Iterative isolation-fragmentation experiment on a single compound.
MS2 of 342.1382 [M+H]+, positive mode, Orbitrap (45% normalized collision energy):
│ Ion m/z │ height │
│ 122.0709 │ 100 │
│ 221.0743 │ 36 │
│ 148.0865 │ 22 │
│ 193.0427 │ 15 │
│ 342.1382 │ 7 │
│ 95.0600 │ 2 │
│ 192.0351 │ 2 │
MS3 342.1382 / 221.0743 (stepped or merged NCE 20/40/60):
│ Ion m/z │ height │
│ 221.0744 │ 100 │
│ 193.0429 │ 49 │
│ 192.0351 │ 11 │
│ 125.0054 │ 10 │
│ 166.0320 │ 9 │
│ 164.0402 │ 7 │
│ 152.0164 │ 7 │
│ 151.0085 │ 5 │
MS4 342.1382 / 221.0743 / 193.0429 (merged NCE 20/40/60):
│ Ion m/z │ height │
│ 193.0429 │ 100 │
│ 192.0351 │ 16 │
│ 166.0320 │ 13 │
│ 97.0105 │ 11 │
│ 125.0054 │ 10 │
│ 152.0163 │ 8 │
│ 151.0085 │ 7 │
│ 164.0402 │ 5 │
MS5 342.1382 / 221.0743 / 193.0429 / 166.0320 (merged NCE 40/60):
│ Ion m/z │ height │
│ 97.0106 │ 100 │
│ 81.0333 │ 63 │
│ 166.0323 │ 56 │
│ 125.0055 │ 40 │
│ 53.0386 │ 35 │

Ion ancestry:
C17H20N5OS+, minus C6H7N3 gives C11H13N2OS+, minus C2H4 gives C9H9N2OS+, minus CHN gives C8H8NOS+
FORMULA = C17H19N5OS
SMILES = CCOc1ccc2nc(N3CCN(c4ncccn4)CC3)sc2c1
